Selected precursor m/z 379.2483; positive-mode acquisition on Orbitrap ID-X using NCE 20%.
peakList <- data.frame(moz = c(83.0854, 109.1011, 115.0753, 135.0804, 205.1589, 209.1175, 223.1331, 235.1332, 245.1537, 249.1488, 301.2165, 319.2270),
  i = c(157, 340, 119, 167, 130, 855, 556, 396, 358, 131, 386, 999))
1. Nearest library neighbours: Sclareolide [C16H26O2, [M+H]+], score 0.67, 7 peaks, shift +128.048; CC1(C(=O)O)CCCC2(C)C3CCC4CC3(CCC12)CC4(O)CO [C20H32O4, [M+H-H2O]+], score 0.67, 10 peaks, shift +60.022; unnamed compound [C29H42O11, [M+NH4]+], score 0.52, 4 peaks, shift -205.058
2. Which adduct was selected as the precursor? [M+H]+
3. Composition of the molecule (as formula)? C22H34O5
4. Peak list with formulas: 319.2270 C20H31O3+; 301.2165 C20H29O2+; 235.1332 C14H19O3+; 223.1331 C13H19O3+; 209.1175 C12H17O3+
5. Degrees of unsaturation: 6
6. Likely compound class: Diterpenoids
7. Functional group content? carboxylic acid; ester; ketone
8. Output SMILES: CC(=O)OC1C(=O)C(C)=C(CCC(C)CC(=O)O)C2(C)CCCC(C)(C)C12
